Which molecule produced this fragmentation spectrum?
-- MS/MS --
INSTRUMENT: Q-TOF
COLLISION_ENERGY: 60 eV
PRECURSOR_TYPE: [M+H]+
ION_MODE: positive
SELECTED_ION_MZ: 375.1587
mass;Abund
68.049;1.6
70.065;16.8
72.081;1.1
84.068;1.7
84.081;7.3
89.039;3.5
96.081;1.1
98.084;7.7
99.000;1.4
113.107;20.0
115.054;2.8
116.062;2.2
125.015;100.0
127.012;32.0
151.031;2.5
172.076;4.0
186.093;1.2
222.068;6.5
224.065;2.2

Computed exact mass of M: 374.1510
Assign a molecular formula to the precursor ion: C19H24ClN4O2+
Determine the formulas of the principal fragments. 125.015 C7H6Cl+, 113.107 C6H13N2+, 98.084 C5H10N2+, 84.081 C5H10N+, 70.065 C4H8N+
Interpret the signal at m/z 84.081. C5H10N+
From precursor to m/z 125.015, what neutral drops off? C12H18N4O2
Which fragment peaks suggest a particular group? 125.015 = chlorobenzyl
Candidate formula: C19H23ClN4O2
Degree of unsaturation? 10
Key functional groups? amide, tertiary amine, benzene ring, piperazine, aryl chloride
Proposed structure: CC(c1nc(C2CC2)no1)N1CCN(C(=O)Cc2ccccc2Cl)CC1
